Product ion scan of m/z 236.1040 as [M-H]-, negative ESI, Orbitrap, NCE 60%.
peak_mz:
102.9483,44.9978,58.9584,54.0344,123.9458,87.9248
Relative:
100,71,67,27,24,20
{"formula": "C11H15N3O3", "precursor_ion": "C11H14N3O3-", "fragments": "54.0344 C3H4N-; 44.9978 CHO2-", "groups": "carboxylic acid, lactam, pyrazole", "smiles": "CN1C(=O)CCC(C(=O)O)C1c1cnn(C)c1", "name": "1-methyl-2-(1-methyl-1H-pyrazol-4-yl)-6-oxopiperidine-3-carboxylic acid"}
